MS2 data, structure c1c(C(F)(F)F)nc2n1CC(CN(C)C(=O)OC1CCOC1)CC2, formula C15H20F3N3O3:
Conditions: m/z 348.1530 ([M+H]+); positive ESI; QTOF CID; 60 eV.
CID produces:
+++, over 30%	143.043	149.033	168.050	183.074	203.080 [C9H10F3N2+]
++, 5 to 30%	84.081 [C5H10N+]	150.041 [C5H5F3N2+]	151.068	163.048 [C6H6F3N2+]	163.068	171.073 [C8H9F2N2+]	187.049 [C10H7N2O2+]	189.063 [C8H8F3N2+]	191.079 [C8H10F3N2+]	194.109	234.122 [C10H15F3N3+]
CCS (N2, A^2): 171.1
